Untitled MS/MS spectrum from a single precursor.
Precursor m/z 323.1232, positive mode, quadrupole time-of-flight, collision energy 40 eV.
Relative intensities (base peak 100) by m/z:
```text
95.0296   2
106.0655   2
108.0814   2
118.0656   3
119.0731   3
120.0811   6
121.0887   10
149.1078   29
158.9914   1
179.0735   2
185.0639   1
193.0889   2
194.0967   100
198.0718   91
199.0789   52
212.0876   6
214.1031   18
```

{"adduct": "[M+H]+", "formula": "C16H19FN2O2S", "groups": "tertiary amine; aniline nitrogen; sulfonamide; benzene ring; aryl fluoride", "smiles": "Cc1ccc(NS(=O)(=O)c2ccccc2F)c(CN(C)C)c1"}
